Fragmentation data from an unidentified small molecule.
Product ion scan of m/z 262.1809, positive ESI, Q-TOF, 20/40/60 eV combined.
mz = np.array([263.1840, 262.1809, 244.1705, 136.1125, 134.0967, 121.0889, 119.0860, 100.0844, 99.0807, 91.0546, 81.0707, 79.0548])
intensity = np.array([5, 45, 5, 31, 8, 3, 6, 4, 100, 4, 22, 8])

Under [M+H]+, neutral M equals 262.1809 - 1.0073 = 261.1736 Da.
How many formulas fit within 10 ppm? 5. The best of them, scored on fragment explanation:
C9H23N7S +0.2 ppm, 22%
C13H24FNO3 -1.5 ppm, 53%
C16H23NO2 +2.9 ppm, 84%
C11H24ClN5 +6.1 ppm, 0%
C9H20FN7O +8.8 ppm, 72%
Final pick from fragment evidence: C16H23NO2, at +2.9 ppm, RDBE 6.
So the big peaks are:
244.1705 C16H22NO+, loss of water (H2O)
136.1125 C9H14N+, loss of C7H10O2
134.0967 C9H12N+, loss of C7H12O2
119.0860 C9H11+, loss of C7H13NO2
99.0807 C6H11O+, loss of C10H13NO
81.0707 C6H9+, loss of C10H15NO2
79.0548 C6H7+, loss of C10H17NO2
What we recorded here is (2S,4S)-4-methyl-N-(2,4,6-trimethylphenyl)oxane-2-carboxamide, with formula C16H23NO2 and SMILES Cc1cc(C)c(NC(=O)C2CC(C)CCO2)c(C)c1.
